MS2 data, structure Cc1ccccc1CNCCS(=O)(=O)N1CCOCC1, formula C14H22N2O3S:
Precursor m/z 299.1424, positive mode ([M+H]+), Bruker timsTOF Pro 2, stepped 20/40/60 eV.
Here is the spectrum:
**abundant** 105.071 [C8H9+]
**less abundant** 77.039 [C6H5+]	79.054 [C6H7+]	88.076 [C4H10NO+]	103.055 [C8H7+]	299.143 [C14H23N2O3S+]
